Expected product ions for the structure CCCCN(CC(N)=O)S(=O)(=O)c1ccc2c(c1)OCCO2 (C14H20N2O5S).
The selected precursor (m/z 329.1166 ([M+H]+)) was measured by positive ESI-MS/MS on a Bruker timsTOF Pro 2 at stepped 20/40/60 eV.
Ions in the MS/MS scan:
284.095 [72] (C13H18NO4S+); 242.049 [6] (C10H12NO4S+); 199.007 [93] (C8H7O4S+); 163.051 [9]; 151.040 [15]; 135.045 [100] (C8H7O2+); 107.014 [72] (C6H3O2+); 77.040 [4] (C6H5+)
